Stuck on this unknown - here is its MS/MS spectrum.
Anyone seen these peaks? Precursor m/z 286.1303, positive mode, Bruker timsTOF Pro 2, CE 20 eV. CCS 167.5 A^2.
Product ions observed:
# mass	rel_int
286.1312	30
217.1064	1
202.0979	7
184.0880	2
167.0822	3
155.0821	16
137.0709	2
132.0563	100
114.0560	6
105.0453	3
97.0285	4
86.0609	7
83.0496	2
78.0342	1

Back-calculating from [M+H]+, 286.1303 - 1.0073 yields a neutral mass of 285.1230 Da.
Even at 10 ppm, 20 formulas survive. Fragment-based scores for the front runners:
C14H15N5O2 +1.6 ppm, 100%
C11H16FN5O3 -2.4 ppm, 94%
C12H20N3O3P -4.2 ppm, 94%
Selected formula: C14H15N5O2 (error +1.6 ppm, RDBE 10).
So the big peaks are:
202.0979 C11H12N3O+, loss of C3H4N2O
167.0822 C8H11N2O2+, loss of C6H5N3
155.0821 C7H11N2O2+, loss of C7H5N3
132.0563 C7H6N3+, loss of C7H10N2O2
86.0609 C4H8NO+, loss of C10H8N4O
The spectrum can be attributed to 3-({[(2S,3S)-2-(3-methyl-1,2,4-oxadiazol-5-yl)oxolan-3-yl]methyl}amino)pyridine-2-carbonitrile, C14H15N5O2, Cc1noc(C2OCCC2CNc2cccnc2C#N)n1.
